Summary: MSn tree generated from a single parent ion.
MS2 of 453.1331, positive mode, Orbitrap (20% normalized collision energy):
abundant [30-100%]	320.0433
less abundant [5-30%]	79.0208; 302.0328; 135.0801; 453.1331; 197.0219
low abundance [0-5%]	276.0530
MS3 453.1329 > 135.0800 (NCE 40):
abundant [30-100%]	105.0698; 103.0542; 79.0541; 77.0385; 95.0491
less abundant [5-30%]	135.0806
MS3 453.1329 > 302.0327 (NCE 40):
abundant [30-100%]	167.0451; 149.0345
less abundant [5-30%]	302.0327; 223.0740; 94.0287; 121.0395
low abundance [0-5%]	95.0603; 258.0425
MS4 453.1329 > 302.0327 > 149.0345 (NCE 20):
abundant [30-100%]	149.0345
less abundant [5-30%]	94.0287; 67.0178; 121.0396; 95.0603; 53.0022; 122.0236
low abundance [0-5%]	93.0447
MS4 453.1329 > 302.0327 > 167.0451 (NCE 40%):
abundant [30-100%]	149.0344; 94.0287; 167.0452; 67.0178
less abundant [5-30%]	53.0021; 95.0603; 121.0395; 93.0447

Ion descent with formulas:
C23H22ClN4O4+ -(C14H11ClN4O3)-> C9H11O+
C23H22ClN4O4+ -(C9H13NO)-> C14H9ClN3O3+ -(C7H4ClNO)-> C7H5N2O2+
Ion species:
[M+H]+
Elemental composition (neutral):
C23H21ClN4O4
Putative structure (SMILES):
COc1ccccc1CCNC(=O)c1cn(C)c2c(=O)n(-c3ccc(Cl)cc3)c(=O)[nH]c12
